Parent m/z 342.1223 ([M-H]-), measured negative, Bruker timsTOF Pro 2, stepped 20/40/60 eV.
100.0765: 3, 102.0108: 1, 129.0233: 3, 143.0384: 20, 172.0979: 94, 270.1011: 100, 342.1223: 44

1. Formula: C15H22ClN3O4
2. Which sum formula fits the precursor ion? C15H21ClN3O4-
3. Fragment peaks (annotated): 270.1011 C12H17ClN3O2-; 172.0979 C8H14NO3-; 143.0384 C6H8ClN2-
4. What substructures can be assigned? carboxylic acid; amide; pyrazole; aryl chloride
5. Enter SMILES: Cc1nn(CC(=O)N(CCC(=O)O)C2CCOCC2)c(C)c1Cl
